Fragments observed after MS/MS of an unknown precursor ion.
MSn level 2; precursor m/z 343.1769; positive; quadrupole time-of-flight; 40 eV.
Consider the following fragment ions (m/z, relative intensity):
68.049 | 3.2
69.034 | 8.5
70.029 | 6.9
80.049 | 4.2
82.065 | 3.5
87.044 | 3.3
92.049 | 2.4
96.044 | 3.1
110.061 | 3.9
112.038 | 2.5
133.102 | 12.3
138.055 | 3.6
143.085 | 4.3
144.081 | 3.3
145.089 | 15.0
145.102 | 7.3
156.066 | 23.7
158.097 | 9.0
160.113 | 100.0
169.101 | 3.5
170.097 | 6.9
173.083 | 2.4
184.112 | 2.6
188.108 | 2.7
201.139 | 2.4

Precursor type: [M+H]+
MolecularFormula: C18H22N4O3
Which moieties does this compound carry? amide, alcohol, benzene ring
SMILES: Cc1cc(C)c2c(c1)CN(C(=O)c1cn(C3COCC3O)nn1)CC2
